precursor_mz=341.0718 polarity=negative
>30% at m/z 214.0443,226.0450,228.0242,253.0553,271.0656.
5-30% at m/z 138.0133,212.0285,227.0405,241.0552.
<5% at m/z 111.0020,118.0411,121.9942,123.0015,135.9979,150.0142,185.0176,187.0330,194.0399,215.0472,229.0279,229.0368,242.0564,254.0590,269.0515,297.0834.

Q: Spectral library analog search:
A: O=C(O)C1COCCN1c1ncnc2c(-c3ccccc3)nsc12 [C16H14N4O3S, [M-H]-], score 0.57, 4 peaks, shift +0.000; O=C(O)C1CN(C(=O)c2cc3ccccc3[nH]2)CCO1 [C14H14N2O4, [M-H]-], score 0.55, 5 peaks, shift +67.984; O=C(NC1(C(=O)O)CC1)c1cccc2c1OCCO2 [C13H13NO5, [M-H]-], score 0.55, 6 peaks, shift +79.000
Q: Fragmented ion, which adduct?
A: [M-H]-
Q: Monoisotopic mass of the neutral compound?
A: 342.0787
Q: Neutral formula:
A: C16H14N4O3S
Q: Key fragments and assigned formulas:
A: 271.0656 C13H11N4OS-; 253.0553 C13H9N4S-; 241.0552 C12H9N4S-; 227.0405 C11H7N4S-; 226.0450 C12H8N3S-; 214.0443 C11H8N3S-; 212.0285 C11H6N3S-; 138.0133 C5H4N3S-
Q: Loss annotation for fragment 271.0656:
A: C3H2O2
Q: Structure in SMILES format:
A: O=C(O)C1CN(c2ncnc3c(-c4ccccc4)nsc23)CCO1
Q: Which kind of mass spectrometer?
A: Bruker timsTOF Pro 2
Q: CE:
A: 40 eV
Q: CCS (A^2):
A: 183.0
